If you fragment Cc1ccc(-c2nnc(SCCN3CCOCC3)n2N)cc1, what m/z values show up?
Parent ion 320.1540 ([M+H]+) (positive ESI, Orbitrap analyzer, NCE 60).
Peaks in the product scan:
strong (>30%): 114.0909 [C6H12NO+]
medium (5-30%): 70.0647 [C4H8N+] 84.0804 [C5H10N+] 98.0960 [C6H12N+]
weak (<5%): 42.0337 [C2H4N+] 56.0492 [C3H6N+] 86.0960 [C5H12N+]
